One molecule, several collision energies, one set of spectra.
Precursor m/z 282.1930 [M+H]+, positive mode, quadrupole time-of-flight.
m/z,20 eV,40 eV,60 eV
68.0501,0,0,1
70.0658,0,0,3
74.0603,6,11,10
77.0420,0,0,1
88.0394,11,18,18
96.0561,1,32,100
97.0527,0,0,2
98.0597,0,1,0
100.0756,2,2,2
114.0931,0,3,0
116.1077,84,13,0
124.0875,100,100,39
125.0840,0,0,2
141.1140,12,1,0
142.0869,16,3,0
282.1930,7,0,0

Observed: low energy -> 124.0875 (C6H10N3+) base peak; high energy -> 96.0561 (C4H6N3+) base peak.
So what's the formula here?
C13H23N5O2
Best-matching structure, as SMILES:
CCn1nc(C)c(CNC(=O)N(CCO)C2CCC2)n1
